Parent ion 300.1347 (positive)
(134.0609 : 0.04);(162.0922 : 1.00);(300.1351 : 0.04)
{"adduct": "[M+H]+", "formula": "C16H17N3O3", "groups": "amide, pyridine", "smiles": "O=C(NC1CCCOC1c1ccncc1)c1cncc(O)c1", "name": "5-hydroxy-N-[(2R,3S)-2-(pyridin-4-yl)oxan-3-yl]pyridine-3-carboxamide", "instrument": "Bruker timsTOF Pro 2", "collision_energy": "20 eV", "ccs": "173.8"}
